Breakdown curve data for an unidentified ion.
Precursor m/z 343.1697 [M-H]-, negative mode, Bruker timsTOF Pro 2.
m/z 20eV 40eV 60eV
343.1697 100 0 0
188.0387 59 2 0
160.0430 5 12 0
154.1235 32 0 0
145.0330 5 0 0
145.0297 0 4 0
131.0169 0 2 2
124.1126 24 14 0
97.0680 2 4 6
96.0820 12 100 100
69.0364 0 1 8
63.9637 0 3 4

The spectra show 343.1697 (C16H27N2O4S-) as the strongest signal at low energy, with 96.0820 (C6H10N-) taking its place at high energy.
Which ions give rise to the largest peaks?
188.0387 C7H10NO3S-; 160.0430 C6H10NO2S-; 154.1235 C9H16NO-; 124.1126 C8H14N-; 96.0820 C6H10N-
Provide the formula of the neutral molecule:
C16H28N2O4S
Compound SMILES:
O=C(NCC1CCS(=O)(=O)CC1)N1CCOCC(C2CCC2)C1
